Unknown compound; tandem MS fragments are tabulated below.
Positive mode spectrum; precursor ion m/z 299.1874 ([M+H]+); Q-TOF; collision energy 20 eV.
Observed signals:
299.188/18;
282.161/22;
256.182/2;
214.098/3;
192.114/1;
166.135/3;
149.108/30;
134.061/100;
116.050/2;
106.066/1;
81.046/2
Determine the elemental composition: C17H22N4O. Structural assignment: c1cccc(NC)c1C(=O)NCc1ccn(C2CCCC2)n1.
